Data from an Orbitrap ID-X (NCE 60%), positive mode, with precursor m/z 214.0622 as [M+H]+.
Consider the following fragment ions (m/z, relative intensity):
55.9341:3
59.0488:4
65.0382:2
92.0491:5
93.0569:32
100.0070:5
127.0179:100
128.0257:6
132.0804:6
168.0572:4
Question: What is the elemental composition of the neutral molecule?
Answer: C10H12ClNO2
Question: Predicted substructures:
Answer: carboxylic acid, aniline nitrogen, benzene ring, aryl chloride
Question: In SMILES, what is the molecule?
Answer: CC(C)(Nc1ccc(Cl)cc1)C(=O)O
